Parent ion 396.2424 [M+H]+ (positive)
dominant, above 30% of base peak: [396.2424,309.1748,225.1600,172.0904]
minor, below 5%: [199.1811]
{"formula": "C19H33N5O2S", "fragments": "309.1748 C15H25N4OS+, 225.1600 C12H21N2O2+, 199.1811 C11H23N2O+, 172.0904 C7H14N3S+", "neutral_losses": "C4H9NO (morpholine) to 309.1748", "rdbe": "6", "smiles": "CC(C)(C)c1nnc(CNC(=O)NCC2(N3CCOCC3)CCCCC2)s1", "instrument": "Orbitrap ID-X", "collision_energy": "NCE 20%"}
